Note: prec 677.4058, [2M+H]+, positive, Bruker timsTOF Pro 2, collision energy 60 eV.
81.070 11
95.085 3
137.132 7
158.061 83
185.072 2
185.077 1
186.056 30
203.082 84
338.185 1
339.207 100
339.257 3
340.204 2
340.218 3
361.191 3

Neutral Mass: 338.1994
Formula: C21H26N2O2
Precursor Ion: C42H53N4O4+
Rdbe: 10
Groups: amide, benzene ring, pyridine
Name: 2-(1-oxo-1,2-dihydroisoquinolin-3-yl)-N-{spiro[4.5]decan-6-yl}acetamide
Smiles: O=C(Cc1cc2ccccc2c(=O)[nH]1)NC1CCCCC12CCCC2
